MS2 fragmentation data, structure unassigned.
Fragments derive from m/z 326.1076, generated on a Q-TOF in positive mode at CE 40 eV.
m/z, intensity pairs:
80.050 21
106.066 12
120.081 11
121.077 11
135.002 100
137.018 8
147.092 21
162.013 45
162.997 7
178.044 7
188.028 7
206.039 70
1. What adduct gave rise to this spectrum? [M+H]+
2. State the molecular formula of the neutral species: C16H15N5OS
3. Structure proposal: O=C(c1ncnc2ccsc12)N1CCNC(c2ccncc2)C1
